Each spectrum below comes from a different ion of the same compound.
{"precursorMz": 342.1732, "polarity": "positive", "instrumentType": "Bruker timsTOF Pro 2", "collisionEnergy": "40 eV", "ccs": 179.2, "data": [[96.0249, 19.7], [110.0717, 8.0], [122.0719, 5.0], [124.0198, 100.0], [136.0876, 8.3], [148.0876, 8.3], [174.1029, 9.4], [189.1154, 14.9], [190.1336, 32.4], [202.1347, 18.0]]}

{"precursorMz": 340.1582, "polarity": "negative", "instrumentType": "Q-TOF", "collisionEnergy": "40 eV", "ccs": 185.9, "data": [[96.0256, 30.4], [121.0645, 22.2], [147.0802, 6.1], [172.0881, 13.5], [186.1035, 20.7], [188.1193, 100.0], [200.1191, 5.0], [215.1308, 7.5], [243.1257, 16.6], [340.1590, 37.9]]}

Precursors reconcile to 341.1659 from 342.1732 as [M+H]+; 341.1655 from 340.1582 as [M-H]-.
Molecular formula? C18H20FN5O. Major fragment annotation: from the [M+H]+ precursor, 190.1336 C11H16N3+; 174.1029 C10H12N3+; 124.0198 C6H3FNO+; 110.0717 C5H8N3+; 96.0249 C5H3FN+. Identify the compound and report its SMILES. O=C(c1ccncc1F)N1CC(c2nc(C3CC3)n[nH]2)C(C2CC2)C1.
